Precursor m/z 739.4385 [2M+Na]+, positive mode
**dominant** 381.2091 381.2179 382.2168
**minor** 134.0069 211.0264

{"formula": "C21H30N2O3", "rdbe": "8", "smiles": "O=C(CC1(O)CCCN(Cc2ccccc2)C1)N1CCOC2(CCC2)C1", "instrument": "Bruker timsTOF Pro 2", "collision_energy": "20/40/60 eV combined", "ccs": "272.6"}
